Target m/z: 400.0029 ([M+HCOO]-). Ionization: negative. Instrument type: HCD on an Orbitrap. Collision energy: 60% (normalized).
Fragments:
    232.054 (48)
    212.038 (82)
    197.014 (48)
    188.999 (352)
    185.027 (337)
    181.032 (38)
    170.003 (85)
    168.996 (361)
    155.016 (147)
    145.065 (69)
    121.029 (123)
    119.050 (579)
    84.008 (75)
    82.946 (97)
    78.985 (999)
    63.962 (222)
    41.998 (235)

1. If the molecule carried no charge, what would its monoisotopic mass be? 355.0048
2. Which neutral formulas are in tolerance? C12H15Cl2NO5S (-0.3 ppm), C13H4F3N3O6 (-1.5 ppm), C10H13NO9S2 (+4.3 ppm); 62 CHNOPSFCl formulas within 5 ppm
3. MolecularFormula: C12H15Cl2NO5S
4. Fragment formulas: 212.038 C9H10NO3S-; 185.027 C8H9O3S-; 155.016 C7H7O2S-; 119.050 C8H7O-; 82.946 CHCl2-; 78.985 CH3O2S-; 63.962 O2S-; 41.998 CNO-
5. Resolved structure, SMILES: CS(=O)(=O)c1ccc(C(O)C(CO)NC(=O)C(Cl)Cl)cc1
6. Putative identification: thiamphenicol
